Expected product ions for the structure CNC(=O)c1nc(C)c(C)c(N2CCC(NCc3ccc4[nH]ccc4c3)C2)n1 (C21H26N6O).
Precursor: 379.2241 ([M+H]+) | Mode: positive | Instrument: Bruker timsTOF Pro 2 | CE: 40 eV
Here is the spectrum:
130.0661 = 95
163.0988 = 8
174.1036 = 3
191.1301 = 8
205.1093 = 7
222.1356 = 4
232.1569 = 6
233.1419 = 13
250.1669 = 100
Ion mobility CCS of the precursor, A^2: 196.6
